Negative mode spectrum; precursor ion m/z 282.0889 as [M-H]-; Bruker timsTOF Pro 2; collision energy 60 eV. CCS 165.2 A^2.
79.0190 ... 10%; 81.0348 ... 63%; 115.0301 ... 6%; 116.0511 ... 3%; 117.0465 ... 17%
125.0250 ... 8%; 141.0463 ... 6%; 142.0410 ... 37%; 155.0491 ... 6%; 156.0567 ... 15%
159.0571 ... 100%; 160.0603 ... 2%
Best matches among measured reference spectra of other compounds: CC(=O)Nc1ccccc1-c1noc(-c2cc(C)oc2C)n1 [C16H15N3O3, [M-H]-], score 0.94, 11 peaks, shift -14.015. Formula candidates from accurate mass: C10H16F3N3OS (-1.6 ppm), C15H13N3O3 (+1.7 ppm), C13H10FN7 (-7.0 ppm); 29 CHNOPSFCl formulas within 10 ppm. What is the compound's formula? C15H13N3O3. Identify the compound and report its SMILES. o1nc(-c2ccccc2NC(C)=O)nc1-c1ccoc1C.
